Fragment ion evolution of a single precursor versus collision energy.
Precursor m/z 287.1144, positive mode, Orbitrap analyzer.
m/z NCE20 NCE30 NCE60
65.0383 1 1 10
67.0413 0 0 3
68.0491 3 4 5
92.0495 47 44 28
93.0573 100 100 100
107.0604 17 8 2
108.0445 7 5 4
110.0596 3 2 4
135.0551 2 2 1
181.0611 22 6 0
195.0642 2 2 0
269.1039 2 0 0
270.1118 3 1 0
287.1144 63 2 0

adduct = [M+H]+
formula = C14H14N4O3
smiles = C1CC1c1nc(C(=O)NOCc2cccnc2)cc(=O)[nH]1
